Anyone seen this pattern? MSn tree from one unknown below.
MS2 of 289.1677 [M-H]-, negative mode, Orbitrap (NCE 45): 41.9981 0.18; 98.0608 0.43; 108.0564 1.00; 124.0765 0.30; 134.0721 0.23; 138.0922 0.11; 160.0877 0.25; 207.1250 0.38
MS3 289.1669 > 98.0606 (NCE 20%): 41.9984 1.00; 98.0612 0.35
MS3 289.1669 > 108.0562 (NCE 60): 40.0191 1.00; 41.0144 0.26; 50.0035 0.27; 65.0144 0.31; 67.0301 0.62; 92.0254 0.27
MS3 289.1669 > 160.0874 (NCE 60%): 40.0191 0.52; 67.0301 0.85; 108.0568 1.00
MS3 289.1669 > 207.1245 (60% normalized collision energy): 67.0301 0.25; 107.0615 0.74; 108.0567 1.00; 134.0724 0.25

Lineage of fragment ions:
C15H21N4O2- -(C10H13N3O)-> C5H8NO-
C15H21N4O2- -(C10H15NO2)-> C5H6N3-
C15H21N4O2- -(C6H11NO2)-> C9H10N3-
C15H21N4O2- -(C5H6O)-> C10H15N4O-
1. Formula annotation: C15H22N4O2
2. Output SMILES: Cc1nccc(NC2COCCC2NC(=O)C2CC2C)n1
